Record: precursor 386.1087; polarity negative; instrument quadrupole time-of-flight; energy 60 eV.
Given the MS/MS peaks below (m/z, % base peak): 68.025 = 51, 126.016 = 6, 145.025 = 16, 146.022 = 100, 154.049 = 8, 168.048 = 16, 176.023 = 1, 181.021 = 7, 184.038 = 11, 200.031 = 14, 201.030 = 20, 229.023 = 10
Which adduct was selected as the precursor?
[M+HCOO]-
What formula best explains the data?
C14H14F3N5O2
Formula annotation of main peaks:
229.023 C9H4F3N2O2-, 146.022 C6H3F3N-, 68.025 C2H2N3-
Top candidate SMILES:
O=C(c1ccc(C(F)(F)F)cn1)N1CCC(O)(Cn2ccnn2)C1
What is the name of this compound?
3-[(1H-1,2,3-triazol-1-yl)methyl]-1-[5-(trifluoromethyl)pyridine-2-carbonyl]pyrrolidin-3-ol
